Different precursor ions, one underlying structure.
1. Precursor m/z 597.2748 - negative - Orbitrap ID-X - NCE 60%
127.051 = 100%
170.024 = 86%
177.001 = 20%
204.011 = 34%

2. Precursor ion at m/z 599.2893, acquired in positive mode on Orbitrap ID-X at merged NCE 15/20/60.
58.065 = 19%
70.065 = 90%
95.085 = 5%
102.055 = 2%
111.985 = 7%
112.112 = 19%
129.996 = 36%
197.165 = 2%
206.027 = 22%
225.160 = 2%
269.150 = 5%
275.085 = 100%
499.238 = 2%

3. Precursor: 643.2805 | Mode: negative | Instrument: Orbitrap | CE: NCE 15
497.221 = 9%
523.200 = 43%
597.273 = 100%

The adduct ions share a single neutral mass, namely 598.2821 from 597.2748 as [M-H]-; 598.2820 from 599.2893 as [M+H]+; 598.2823 from 643.2805 as [M+HCOO]-.
What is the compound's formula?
C31H42N4O6S
Major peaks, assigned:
from the [M+H]+ precursor, 206.027 C10H8NO2S+; 112.112 C7H14N+; 111.985 C4H2NOS+; 70.065 C4H8N+; 58.065 C3H8N+
Which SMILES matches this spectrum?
CC(C(=O)NC(C(=O)N1CCCC1c1nc(C(=O)c2cccc(O)c2)cs1)C1CCCCC1)N(C)C(=O)OC(C)(C)C
Proper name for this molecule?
cIAP1 ligand 1
